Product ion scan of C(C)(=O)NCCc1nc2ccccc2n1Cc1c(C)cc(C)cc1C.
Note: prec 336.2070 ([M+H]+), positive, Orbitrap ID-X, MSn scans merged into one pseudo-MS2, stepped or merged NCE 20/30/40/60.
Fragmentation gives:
HIGH [over 30%] at m/z 133.101 [C10H13+].
MID [5 to 30%] at m/z 79.054,91.054 [C7H7+],95.049,105.070 [C8H9+],115.054 [C9H7+],117.070 [C9H9+],336.207 [C21H26N3O+].
